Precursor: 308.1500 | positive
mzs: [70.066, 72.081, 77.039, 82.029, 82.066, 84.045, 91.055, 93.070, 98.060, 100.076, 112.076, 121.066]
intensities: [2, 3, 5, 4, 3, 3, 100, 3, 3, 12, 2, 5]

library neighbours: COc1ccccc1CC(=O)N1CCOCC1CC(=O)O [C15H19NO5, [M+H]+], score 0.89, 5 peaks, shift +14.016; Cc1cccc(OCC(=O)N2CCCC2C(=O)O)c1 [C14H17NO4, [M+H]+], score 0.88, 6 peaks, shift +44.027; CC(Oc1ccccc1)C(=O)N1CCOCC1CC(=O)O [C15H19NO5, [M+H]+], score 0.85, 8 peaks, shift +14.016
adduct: [M+H]+
neutral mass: 307.1420
formula: C16H21NO5
fragments: 100.076 C5H10NO+, 91.055 C7H7+, 77.039 C6H5+
smiles: COC(=O)C1CN(C(=O)COc2ccccc2C)CC(C)O1
instrument: Bruker timsTOF Pro 2
collision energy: 60 eV
